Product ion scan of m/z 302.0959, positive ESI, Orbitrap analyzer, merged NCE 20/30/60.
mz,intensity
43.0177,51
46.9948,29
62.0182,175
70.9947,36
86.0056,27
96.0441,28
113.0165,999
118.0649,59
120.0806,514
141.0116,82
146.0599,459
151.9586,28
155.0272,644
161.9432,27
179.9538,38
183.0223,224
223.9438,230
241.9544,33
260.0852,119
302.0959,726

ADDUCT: [M+H]+
NEUTRAL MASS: 301.0885
CANDIDATE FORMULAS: C9H14F3N3O5 (+0.2 ppm), C15H15N3O2S (+0.4 ppm), C14H17ClFNO3 (+1.7 ppm), C12H13F2N3O4 (+4.0 ppm); 20 CHNOPSFCl formulas within 5 ppm
FORMULA: C15H15N3O2S
FRAGMENTS: 155.0272 C6H7N2OS+; 120.0806 C8H10N+; 113.0165 C4H5N2S+
RDBE: 10
SMILES: CC(=O)Nc1nc(CC(=O)N2CCc3ccccc32)cs1
